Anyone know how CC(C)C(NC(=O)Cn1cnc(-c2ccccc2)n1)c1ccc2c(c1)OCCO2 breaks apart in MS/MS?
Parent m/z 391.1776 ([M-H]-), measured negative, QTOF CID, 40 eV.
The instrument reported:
102.035/41 116.050/81[C8H6N-] 135.045/4[C8H7O2-] 144.057/91[C8H6N3-] 158.072/100[C9H8N3-] 161.010/3 189.090/2 288.136/2 292.095/4 320.093/23[C17H12N4O3-]
CCS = 208.4
